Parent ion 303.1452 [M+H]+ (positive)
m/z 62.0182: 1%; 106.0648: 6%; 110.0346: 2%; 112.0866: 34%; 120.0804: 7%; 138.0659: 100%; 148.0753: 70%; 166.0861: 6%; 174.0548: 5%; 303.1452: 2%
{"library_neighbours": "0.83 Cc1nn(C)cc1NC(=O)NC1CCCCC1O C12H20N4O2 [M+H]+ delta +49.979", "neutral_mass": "302.1379", "candidate_formulas": "C15H18N4O3 (+0.1 ppm), C11H23FO8 (+0.8 ppm), C7H20ClFN8O2 (-0.8 ppm), C11H22F3N2O2P (+2.7 ppm); 16 CHNOPSFCl formulas within 5 ppm", "formula": "C15H18N4O3", "precursor_ion": "C15H19N4O3+", "smiles": "CCn1ccc(NC(=O)Nc2cccc(CCC(=O)O)c2)n1", "instrument": "Orbitrap ID-X", "collision_energy": "NCE 30"}
